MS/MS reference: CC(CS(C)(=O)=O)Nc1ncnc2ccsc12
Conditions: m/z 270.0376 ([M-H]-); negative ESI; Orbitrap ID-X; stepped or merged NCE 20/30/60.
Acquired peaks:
5 to 30%:
77.9776 [CH2O2S-], 150.0129 [C6H4N3S-], 176.0286 [C8H6N3S-]
over 30%:
93.0013 [C2H5O2S-], 78.9856 [CH3O2S-], 63.9620 [O2S-], 270.0370 [C10H12N3O2S2-]
